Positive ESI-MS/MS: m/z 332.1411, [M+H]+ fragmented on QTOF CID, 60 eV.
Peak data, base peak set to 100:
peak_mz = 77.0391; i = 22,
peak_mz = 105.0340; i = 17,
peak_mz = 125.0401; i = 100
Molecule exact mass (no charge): 331.1332
Annotate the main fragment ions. 125.0401 C7H6FO+; 105.0340 C7H5O+; 77.0391 C6H5+
What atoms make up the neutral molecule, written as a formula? C17H18FN3O3
Calculate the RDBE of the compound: 10
Anyone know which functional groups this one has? amide; benzene ring; pyrimidine; aryl fluoride
Structure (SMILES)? CCOc1ccc(CNC(=O)c2cc(=O)[nH]c(C3CC3)n2)cc1F
Name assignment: 2-cyclopropyl-N-[(4-ethoxy-3-fluorophenyl)methyl]-6-oxo-1,6-dihydropyrimidine-4-carboxamide
